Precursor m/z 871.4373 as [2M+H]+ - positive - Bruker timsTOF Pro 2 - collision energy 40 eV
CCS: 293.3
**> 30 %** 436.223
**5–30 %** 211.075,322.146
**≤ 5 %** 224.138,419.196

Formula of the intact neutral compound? C25H29N3O4
Elucidated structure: NC(=O)C1CCCN1C(=O)C1CCN(C(=O)c2ccc(OCc3ccccc3)cc2)CC1
Name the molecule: 1-{1-[4-(benzyloxy)benzoyl]piperidine-4-carbonyl}pyrrolidine-2-carboxamide
